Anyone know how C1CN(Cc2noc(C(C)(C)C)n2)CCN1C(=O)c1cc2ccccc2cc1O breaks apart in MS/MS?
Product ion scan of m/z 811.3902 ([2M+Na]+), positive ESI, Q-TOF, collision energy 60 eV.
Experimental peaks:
m/z           Intensität    Zuordnung
=========================================
269.128       100           C16H17N2O2+
214.087       5             C13H12NO2+
171.049       6
171.042       6
99.092        32            C5H11N2+
